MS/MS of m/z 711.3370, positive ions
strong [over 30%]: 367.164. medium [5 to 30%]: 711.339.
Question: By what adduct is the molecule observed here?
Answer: [2M+Na]+
Question: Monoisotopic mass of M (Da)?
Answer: 344.1736
Question: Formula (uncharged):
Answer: C19H24N2O4
Question: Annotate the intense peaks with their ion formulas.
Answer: 367.164 C19H24N2NaO4+
Question: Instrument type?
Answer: Bruker timsTOF Pro 2
Question: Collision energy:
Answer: 20 eV
Question: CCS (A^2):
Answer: 254.0
